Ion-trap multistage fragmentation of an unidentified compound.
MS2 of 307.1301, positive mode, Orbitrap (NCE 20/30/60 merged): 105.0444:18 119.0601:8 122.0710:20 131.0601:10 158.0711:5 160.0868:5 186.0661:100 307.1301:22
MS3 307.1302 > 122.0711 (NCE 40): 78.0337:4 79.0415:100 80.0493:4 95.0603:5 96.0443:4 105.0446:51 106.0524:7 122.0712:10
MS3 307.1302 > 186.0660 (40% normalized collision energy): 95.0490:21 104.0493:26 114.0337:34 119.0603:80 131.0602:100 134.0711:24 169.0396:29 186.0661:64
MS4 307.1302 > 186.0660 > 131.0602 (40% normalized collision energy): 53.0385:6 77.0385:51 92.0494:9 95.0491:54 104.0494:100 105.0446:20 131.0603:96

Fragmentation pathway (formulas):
C16H15N6O+ -(C10H7N3O)-> C6H8N3+
C16H15N6O+ -(C6H7N3)-> C10H8N3O+ -(C2HNO)-> C8H7N2+
Adduct: [M+H]+
Formula: C16H14N6O
Smiles: Nc1c(C(=O)NN=Cc2cccnc2)cnn1-c1ccccc1
